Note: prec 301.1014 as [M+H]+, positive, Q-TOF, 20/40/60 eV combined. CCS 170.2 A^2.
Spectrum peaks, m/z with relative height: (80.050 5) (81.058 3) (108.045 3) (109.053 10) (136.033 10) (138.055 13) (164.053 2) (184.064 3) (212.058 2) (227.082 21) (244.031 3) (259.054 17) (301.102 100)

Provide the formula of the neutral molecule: C16H16N2O2S. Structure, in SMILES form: CC1CN(C(=O)c2ccc(=O)n(C)c2)c2ccccc2S1.
